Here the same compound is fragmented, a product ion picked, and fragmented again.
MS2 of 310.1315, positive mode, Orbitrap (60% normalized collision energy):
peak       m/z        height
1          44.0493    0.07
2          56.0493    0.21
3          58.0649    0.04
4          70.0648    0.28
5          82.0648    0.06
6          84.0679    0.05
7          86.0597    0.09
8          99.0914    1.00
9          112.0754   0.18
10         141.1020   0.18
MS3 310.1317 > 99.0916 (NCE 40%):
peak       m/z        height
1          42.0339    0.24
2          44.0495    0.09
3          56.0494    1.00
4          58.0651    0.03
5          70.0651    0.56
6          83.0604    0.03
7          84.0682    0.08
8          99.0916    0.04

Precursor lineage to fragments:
C15H21ClN3O2+ -(C10H10ClNO2)-> C5H11N2+
What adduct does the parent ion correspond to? [M+H]+. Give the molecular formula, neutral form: C15H20ClN3O2. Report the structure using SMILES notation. CC(=O)N1CCN(CC(=O)Nc2cc(Cl)ccc2C)CC1.
